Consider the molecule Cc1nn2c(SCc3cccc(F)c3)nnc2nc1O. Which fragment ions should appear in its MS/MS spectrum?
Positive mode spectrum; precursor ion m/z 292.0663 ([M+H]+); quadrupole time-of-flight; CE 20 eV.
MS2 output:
m/z 109.045: 100 C7H6F+; m/z 183.021: 7 C5H5N5OS+; m/z 292.067: 78 C12H11FN5OS+
Ion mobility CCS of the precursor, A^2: 161.9
